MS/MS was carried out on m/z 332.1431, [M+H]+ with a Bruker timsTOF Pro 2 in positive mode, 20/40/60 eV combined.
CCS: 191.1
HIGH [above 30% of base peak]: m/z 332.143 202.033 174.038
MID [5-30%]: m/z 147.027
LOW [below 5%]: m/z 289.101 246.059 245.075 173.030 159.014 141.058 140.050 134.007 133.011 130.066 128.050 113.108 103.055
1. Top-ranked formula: C17H21N3O2S
2. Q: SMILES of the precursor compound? Cc1csc(-c2ccc(C(=O)N3CCN(CCO)CC3)cc2)n1
3. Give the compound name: 2-{4-[4-(4-methyl-1,3-thiazol-2-yl)benzoyl]piperazin-1-yl}ethan-1-ol
